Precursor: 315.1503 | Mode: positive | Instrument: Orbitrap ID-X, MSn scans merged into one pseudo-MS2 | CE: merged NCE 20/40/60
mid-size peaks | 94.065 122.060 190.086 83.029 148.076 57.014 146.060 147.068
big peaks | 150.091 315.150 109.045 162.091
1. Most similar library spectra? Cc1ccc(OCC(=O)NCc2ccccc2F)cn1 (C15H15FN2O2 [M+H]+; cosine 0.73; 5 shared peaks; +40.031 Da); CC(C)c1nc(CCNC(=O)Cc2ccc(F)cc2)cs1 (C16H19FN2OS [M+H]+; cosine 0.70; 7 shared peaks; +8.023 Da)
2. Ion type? [M+H]+
3. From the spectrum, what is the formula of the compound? C18H19FN2O2
4. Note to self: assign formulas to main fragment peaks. 190.086 C11H12NO2+; 162.091 C10H12NO+; 150.091 C9H12NO+; 148.076 C9H10NO+; 146.060 C9H8NO+; 122.060 C7H8NO+; 109.045 C7H6F+; 94.065 C6H8N+
5. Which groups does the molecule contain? amide; benzene ring; pyridine; aryl fluoride
6. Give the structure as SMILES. O=C(COc1ccnc2c1CCCC2)NCc1ccccc1F
